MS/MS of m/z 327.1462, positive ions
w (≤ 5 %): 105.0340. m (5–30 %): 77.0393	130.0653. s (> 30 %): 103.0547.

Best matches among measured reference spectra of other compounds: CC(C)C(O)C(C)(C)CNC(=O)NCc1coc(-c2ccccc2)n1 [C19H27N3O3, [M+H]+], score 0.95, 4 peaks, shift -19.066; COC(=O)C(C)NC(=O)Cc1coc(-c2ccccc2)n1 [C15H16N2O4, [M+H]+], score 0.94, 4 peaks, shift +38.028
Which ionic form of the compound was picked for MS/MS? [M+H]+
Formula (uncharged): C17H18N4O3
Which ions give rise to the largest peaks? 130.0653 C9H8N+; 77.0393 C6H5+
Calc. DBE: 11
Compound: N-(2-{5-[(2-phenyl-1,3-oxazol-4-yl)methyl]-1,2,4-oxadiazol-3-yl}propan-2-yl)acetamide
Structure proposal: o1cc(Cc2nc(C(C)(C)NC(C)=O)no2)nc1-c1ccccc1
Instrument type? Bruker timsTOF Pro 2
Which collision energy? 60 eV
Collision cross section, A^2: 172.8
